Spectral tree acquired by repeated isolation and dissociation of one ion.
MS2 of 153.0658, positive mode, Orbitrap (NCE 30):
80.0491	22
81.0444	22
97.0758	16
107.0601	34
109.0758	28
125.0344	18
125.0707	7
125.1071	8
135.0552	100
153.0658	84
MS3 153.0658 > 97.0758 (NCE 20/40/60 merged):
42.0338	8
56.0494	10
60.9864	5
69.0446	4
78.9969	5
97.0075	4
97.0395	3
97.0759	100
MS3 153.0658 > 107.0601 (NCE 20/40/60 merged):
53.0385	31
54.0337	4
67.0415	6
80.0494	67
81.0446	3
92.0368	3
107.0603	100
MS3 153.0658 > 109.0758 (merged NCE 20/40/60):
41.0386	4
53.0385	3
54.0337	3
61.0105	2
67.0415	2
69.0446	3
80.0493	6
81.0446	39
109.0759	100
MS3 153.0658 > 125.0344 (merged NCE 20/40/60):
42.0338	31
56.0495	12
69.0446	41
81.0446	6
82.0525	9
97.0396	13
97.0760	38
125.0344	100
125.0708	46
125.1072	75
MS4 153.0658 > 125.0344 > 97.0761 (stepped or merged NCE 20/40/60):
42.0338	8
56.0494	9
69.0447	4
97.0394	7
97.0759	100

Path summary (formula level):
C7H9N2O2+ -(C2O2)-> C5H9N2+
C7H9N2O2+ -(CH2O2)-> C6H7N2+
C7H9N2O2+ -(CO2)-> C6H9N2+
C7H9N2O2+ -(C2H4)-> C5H5N2O2+
Question: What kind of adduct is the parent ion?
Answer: [M+H]+
Question: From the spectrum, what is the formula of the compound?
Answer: C7H8N2O2
Question: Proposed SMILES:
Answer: C1Cc2c(C(=O)O)cnn2C1
